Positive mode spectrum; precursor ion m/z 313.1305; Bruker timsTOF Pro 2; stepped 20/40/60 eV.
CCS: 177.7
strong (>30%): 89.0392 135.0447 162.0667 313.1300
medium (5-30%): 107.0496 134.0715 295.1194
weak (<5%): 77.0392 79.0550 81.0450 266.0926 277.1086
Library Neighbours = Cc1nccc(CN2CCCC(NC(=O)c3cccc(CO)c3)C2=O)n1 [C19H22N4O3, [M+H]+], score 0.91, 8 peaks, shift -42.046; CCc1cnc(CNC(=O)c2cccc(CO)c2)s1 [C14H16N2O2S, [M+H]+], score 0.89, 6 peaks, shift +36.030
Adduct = [M+H]+
Formula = C16H16N4O3
Fragments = 295.1194 C16H15N4O2+, 162.0667 C8H8N3O+, 135.0447 C8H7O2+, 107.0496 C7H7O+, 89.0392 C7H5+
Diagnostic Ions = 77.0392 = phenyl
Groups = amide; alcohol; benzene ring; furan
Smiles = O=C(NCCc1nnc(-c2ccco2)[nH]1)c1cccc(CO)c1
